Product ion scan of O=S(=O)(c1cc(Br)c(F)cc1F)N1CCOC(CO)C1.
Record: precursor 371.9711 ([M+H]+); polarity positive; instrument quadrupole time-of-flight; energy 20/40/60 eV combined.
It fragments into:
+++, > 30 %: 190.9324, 206.9247, 297.9356, 353.9608, 371.9720
++, 5–30 %: 86.0601, 112.0126, 114.0552, 218.9374, 254.8934
+, ≤ 5 %: 98.0593
